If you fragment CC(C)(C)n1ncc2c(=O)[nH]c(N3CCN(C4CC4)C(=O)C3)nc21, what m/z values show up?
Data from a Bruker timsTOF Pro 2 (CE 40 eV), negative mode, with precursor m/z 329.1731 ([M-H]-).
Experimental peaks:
162.0418;0.14 <C6H4N5O->, 174.0421;0.21 <C7H4N5O->, 190.0733;0.71 <C8H8N5O->, 216.0524;0.22 <C9H6N5O2->, 218.1047;0.58 <C10H12N5O->, 232.1205;0.15 <C11H14N5O->, 246.1362;1.00 <C12H16N5O->, 272.1151;0.15 <C13H14N5O2->
